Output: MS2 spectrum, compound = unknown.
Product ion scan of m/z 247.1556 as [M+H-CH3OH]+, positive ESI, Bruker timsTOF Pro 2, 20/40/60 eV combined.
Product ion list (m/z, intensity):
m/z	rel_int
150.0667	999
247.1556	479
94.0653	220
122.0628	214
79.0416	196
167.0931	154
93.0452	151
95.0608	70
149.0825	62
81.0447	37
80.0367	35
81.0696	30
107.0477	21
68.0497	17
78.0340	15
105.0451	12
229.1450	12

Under [M+H-CH3OH]+, neutral M equals 247.1556 + 31.0189 = 278.1745 Da.
How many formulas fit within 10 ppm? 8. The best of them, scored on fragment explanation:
C14H22N4O2 +0.9 ppm, 90%
C14H30OS2 +2.6 ppm, 8%
C11H23FN4O3 -3.2 ppm, 37%
C12H27N2O3P -5.0 ppm, 79%
C13H26O6 +5.8 ppm, 11%
We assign C14H22N4O2, which fits the MS/MS peaks best (+0.9 ppm; RDBE = 6).
Assign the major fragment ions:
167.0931 C7H11N4O+, loss of C6H8
150.0667 C7H8N3O+, loss of C6H11N
94.0653 C6H8N+, loss of C7H11N3O
93.0452 C5H5N2+, loss of C8H14N2O
79.0416 C5H5N+, loss of C8H14N3O
Substructures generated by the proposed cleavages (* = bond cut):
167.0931 *NC(=O)c1ccc(N(C)C)nn1
150.0667 *C(=O)c1ccc(N(C)C)nn1
94.0653 *NC(C)C1(*)CCC1
Identified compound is 6-(dimethylamino)-N-[1-(1-methoxycyclobutyl)ethyl]pyridazine-3-carboxamide; C14H22N4O2; C(=O)(NC(C)C1(OC)CCC1)c1ccc(N(C)C)nn1
